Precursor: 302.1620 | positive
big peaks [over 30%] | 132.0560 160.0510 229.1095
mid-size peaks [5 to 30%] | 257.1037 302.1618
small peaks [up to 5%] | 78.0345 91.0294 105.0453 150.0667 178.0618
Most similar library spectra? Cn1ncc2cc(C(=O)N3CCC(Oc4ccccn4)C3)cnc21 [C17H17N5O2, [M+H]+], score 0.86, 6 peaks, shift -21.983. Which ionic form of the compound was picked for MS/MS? [M+H]+. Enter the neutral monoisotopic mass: 301.1539. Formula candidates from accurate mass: C15H19N5O2 (+2.8 ppm), C12H23ClF3N3 (+4.9 ppm), C10H25FN3O4P (-6.5 ppm); 21 CHNOPSFCl formulas within 10 ppm. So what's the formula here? C15H19N5O2. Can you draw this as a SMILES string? CN(C)C(=O)C1CCCN1C(=O)c1ccnc2c1ncn2C. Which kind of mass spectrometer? Bruker timsTOF Pro 2. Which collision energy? stepped 20/40/60 eV. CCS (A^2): 236.2.
